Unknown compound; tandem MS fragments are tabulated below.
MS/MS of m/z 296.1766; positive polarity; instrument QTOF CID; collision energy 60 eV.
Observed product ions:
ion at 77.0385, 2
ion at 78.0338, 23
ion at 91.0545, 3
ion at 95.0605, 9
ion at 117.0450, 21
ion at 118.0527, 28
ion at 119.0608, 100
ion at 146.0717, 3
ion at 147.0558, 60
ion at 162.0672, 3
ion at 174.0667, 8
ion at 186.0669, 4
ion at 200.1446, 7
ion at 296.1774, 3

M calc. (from [M+H]+): 296.1766 - 1.0073 = 295.1693 Da
Accurate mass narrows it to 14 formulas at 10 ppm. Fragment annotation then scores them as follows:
C15H22FN3O2 -1.0 ppm, 96%
C10H23ClFN7 +1.9 ppm, 41%
C18H21N3O +2.9 ppm, 100%
C11H18FN9 +8.1 ppm, 72%
C15H25N3OS -8.5 ppm, 96%
Going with C18H21N3O here - most fragments fit it, +2.9 ppm off, RDBE 10.
Fragment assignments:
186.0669 C10H8N3O+, loss of C8H14
174.0667 C9H8N3O+, loss of C9H14
162.0672 C8H8N3O+, loss of C10H14
147.0558 C8H7N2O+, loss of C10H15N
119.0608 C7H7N2+, loss of C11H15NO
118.0527 C7H6N2+, loss of C11H16NO
117.0450 C7H5N2+, loss of C11H17NO
Substructure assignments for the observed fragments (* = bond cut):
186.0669 *CN(C*)C(=O)c1ccc2nccn2c1
162.0672 *N(*)C(=O)c1ccc2nccn2c1
147.0558 *C(=O)c1ccc2nccn2c1
119.0608 *c1ccc2nccn2c1
It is (1S,2RS,7R)-4-{imidazo[1,2-a]pyridine-6-carbonyl}-2-methyl-4-azatricyclo[5.2.1.0,2,6]decane, C18H21N3O; SMILES string CC12CN(C(=O)c3ccc4nccn4c3)CC1C1CCC2C1.
